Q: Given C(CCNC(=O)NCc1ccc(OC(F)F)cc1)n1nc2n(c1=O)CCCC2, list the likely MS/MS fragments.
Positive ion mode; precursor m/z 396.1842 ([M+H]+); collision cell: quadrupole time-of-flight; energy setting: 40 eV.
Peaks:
strong (>30%): 152.0826 157.0467 [C8H7F2O+] 180.1139 223.1194 [C10H15N4O2+]
medium (5-30%): 107.0497
weak (<5%): 178.0975 [C9H12N3O+] 197.1401 [C9H17N4O+]
CCS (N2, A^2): 194.3
